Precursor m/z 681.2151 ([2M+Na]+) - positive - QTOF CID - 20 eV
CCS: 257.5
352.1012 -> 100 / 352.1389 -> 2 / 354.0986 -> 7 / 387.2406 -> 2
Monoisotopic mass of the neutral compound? 329.1122. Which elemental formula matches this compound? C13H17F2N5OS.
